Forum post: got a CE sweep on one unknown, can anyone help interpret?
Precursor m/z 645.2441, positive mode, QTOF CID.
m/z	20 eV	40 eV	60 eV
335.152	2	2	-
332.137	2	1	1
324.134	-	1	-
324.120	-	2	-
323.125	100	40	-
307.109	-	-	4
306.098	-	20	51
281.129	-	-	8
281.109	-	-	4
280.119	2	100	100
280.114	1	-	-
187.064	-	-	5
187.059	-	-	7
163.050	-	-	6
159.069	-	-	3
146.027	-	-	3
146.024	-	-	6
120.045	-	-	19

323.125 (C16H15N6O2+) dominates at low energy and 280.119 (C15H14N5O+) at high energy.
1. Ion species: [2M+H]+
2. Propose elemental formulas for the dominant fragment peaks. 323.125 C16H15N6O2+, 306.098 C16H12N5O2+, 280.119 C15H14N5O+, 120.045 C7H6NO+
3. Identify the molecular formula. C16H14N6O2
4. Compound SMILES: O=C(Nc1cccc(-c2nnc[nH]2)c1)c1cccc(NC(N)=O)c1
